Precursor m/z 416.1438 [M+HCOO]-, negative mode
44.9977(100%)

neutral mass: 371.1457
formula: C17H20F3N3O3
smiles: NC(=O)CN1CCN(C(=O)C2CC2c2ccc(OC(F)(F)F)cc2)CC1
instrument: Orbitrap ID-X
collision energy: NCE 60%
